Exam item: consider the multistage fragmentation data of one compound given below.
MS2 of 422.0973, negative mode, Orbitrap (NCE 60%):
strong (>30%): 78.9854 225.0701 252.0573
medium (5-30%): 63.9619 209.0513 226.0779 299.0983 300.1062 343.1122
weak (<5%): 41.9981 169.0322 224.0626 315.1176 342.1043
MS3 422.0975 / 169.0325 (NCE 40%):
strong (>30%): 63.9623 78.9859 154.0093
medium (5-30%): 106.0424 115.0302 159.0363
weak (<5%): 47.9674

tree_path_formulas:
C22H17FN3O3S-, minus C14H8FN3O gives C8H9O2S-
Q: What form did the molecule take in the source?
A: [M-H]-
Q: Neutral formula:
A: C22H18FN3O3S
Q: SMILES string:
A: Cc1ccc(S(C)(=O)=O)cc1C(=O)Nc1ccc(-c2nc3c(F)cccc3[nH]2)cc1
